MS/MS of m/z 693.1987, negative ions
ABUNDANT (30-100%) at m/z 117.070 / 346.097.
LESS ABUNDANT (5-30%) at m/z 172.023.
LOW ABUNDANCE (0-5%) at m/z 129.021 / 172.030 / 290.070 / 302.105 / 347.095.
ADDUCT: [2M-H]-
NEUTRAL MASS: 347.1037
FORMULA: C17H18ClN3O3
PRECURSOR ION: C34H35Cl2N6O6-
GROUPS: carboxylic acid; amide; benzene ring; pyrrolidine; pyrazole; aryl chloride
SMILES: Cc1c(Cl)c(C(=O)N2CC(C(=O)O)C(c3ccccc3)C2)nn1C
INSTRUMENT: Bruker timsTOF Pro 2
COLLISION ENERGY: 60 eV
CCS: 264.9
